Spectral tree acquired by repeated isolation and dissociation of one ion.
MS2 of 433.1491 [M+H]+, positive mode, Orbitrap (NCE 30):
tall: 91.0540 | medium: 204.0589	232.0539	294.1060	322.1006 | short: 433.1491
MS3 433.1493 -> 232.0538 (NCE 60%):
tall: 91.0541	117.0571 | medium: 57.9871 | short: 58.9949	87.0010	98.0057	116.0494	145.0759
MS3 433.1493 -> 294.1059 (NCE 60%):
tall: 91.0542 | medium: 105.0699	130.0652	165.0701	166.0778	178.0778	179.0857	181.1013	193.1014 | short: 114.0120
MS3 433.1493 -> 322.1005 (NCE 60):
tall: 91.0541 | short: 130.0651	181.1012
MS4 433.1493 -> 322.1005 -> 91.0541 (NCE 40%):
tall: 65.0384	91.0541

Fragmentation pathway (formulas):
C24H22FN4OS+ -(C13H12FN)-> C11H10N3OS+
C24H22FN4OS+ -(C7H6FNO)-> C17H16N3S+
C24H22FN4OS+ -(C6H6FN)-> C18H16N3OS+ -(C11H9N3OS)-> C7H7+
FORMULA	C24H21FN4OS
SMILES	N(C(=O)CSc1nnc(Cc2ccccc2)n1Cc1ccccc1)c1ccc(F)cc1
